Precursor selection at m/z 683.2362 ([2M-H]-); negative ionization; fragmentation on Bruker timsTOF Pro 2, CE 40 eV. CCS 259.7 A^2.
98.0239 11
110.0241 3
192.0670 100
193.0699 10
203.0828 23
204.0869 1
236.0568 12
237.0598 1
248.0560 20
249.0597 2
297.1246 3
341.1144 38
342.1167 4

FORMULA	C18H18N2O5
SMILES	c1cccc(N2CC(C(=O)NCc3cc(C)c(C(=O)O)o3)CC2=O)c1
